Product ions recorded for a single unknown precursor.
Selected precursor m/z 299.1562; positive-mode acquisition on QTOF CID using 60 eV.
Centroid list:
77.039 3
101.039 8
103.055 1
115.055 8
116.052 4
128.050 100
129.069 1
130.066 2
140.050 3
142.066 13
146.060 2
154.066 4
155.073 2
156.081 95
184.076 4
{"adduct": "[M+H]+", "neutral_mass": "298.1481", "fragments": "156.081 C11H10N+, 142.066 C7H9FNO+, 128.050 C9H6N+", "formula": "C18H19FN2O", "rdbe": "10", "name": "1-[(1R,5S,6R)-6-(fluoromethyl)-3-azabicyclo[3.1.0]hexan-3-yl]-3-(quinolin-2-yl)propan-1-one", "smiles": "O=C(CCc1ccc2ccccc2n1)N1CC2C(CF)C2C1"}
